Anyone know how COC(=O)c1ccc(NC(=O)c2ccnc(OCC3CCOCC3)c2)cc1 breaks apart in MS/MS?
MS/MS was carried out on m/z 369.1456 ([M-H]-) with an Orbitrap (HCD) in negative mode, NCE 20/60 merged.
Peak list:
41.9980 [7]
68.0136 [2]
93.0214 [36]
94.0293 [21]
96.0085 [6]
107.0371 [3]
109.0163 [5]
176.0346 [3]
269.0560 [2]
271.0717 [5]
369.1454 [100]
